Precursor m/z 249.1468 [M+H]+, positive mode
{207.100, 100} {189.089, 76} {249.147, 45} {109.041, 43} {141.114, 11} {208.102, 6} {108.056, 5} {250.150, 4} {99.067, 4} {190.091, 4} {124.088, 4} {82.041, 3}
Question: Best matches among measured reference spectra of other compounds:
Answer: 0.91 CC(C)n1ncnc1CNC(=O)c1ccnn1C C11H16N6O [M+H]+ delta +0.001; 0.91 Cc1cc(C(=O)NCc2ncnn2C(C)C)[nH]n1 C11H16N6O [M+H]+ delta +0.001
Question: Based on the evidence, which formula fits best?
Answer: C11H16N6O
Question: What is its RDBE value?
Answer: 7
Question: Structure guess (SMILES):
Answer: Cc1cc(C(=O)NCc2nncn2C(C)C)[nH]n1
Question: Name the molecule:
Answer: 3-methyl-N-{[4-(propan-2-yl)-4H-1,2,4-triazol-3-yl]methyl}-1H-pyrazole-5-carboxamide
Question: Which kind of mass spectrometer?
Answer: Bruker timsTOF Pro 2
Question: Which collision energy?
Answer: 20 eV
Question: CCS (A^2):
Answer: 158.6
